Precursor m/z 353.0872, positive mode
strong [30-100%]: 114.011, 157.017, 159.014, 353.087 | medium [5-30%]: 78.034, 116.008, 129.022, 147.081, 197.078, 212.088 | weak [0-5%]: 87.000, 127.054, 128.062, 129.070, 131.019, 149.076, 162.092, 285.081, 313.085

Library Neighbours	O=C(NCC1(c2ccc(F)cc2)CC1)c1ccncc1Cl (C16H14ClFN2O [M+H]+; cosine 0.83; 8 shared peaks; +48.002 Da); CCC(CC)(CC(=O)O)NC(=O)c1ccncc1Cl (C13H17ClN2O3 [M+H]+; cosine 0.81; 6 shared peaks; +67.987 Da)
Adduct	[M+H]+
Formula	C17H15ClF2N2O2
Groups	amide, benzene ring, pyridine, aryl chloride
Name	3-chloro-N-[6-(difluoromethoxy)-1,2,3,4-tetrahydronaphthalen-1-yl]pyridine-4-carboxamide
Smiles	O=C(NC1CCCc2cc(OC(F)F)ccc21)c1ccncc1Cl
Instrument	Bruker timsTOF Pro 2
Collision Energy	20/40/60 eV combined
Ccs	184.2
